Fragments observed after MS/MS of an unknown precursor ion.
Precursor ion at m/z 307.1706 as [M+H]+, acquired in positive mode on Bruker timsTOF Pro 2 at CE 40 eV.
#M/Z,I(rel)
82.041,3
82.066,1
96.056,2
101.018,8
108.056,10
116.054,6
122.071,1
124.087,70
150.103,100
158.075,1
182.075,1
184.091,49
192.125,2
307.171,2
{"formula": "C14H22N6S", "smiles": "CC(Nc1nc(C(C)(C)C)ns1)c1nnc2n1CCCC2"}
